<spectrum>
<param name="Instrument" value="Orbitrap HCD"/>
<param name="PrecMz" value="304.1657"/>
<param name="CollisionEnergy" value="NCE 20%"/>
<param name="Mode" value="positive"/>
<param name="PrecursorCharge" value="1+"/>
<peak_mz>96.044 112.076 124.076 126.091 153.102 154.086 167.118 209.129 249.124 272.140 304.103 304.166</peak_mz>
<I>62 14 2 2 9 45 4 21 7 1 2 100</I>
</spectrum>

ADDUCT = [M+H]+
FORMULA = C16H21N3O3
SMILES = CC(=O)N1CCC(C(=O)N2CC(Oc3ccncc3)C2)CC1
